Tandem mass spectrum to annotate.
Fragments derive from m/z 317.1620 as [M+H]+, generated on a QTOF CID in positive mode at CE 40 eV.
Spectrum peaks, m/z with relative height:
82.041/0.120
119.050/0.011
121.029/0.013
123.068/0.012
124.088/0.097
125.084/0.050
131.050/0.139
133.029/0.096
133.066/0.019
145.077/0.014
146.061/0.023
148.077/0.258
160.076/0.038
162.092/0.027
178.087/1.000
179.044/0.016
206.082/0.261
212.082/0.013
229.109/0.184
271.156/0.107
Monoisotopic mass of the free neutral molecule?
316.1535
Annotated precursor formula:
C16H21N4O3+
Peak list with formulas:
206.082 C11H12NO3+; 178.087 C10H12NO2+; 148.077 C9H10NO+
Annotate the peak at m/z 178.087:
C10H12NO2+
Single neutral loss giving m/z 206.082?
C5H9N3
Top-ranked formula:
C16H20N4O3
RDB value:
9
List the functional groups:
carboxylic acid, tertiary amine, benzene ring
Output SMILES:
CC(C)n1ncnc1CN1CCOc2ccccc2C1C(=O)O
